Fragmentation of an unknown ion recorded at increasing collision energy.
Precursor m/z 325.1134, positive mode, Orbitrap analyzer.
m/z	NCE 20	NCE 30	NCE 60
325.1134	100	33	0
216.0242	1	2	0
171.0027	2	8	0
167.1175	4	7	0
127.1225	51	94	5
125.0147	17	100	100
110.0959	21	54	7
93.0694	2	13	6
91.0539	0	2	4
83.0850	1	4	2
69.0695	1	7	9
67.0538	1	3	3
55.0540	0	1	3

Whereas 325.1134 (C16H22ClN2OS+) is the most intense fragment under gentle conditions, 125.0147 (C7H6Cl+) prevails under harsh ones.
ADDUCT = [M+H]+
FRAGMENTS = 127.1225 C7H15N2+; 125.0147 C7H6Cl+; 110.0959 C7H12N+; 93.0694 C7H9+
FORMULA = C16H21ClN2OS
SMILES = O=C(CSCc1ccccc1Cl)NN=C1CCCCCC1
